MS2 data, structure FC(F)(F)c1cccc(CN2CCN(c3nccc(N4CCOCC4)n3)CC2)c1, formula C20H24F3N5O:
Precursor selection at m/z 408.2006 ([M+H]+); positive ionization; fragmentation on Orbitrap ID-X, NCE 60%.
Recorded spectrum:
136.0870 3 C7H10N3+
159.0416 10 C8H6F3+
163.0979 4 C8H11N4+
181.1085 7 C8H13N4O+
193.1085 3 C9H13N4O+
207.1243 100 C10H15N4O+
233.1399 12 C12H17N4O+
